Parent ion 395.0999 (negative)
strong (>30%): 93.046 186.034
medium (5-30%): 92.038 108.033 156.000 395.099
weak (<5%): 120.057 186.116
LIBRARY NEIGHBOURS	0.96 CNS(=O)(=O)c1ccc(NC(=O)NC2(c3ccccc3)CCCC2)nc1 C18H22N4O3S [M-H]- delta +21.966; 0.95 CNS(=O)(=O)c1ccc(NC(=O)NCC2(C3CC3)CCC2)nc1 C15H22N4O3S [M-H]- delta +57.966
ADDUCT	[M-H]-
NEUTRAL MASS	396.1068
CANDIDATE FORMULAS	C19H16N4O6 (+0.5 ppm), C17H18F2N4O3S (+1.0 ppm), C22H15F3N2O2 (-3.5 ppm), C15H24O10S (-4.6 ppm), C18H19F2N2O4P (+5.4 ppm); 190 CHNOPSFCl formulas within 10 ppm
FORMULA	C17H18F2N4O3S
SMILES	CNS(=O)(=O)c1ccc(NC(=O)NCC2(c3ccc(F)cc3F)CC2)nc1
INSTRUMENT	Bruker timsTOF Pro 2
COLLISION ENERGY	stepped 20/40/60 eV
CCS	192.2
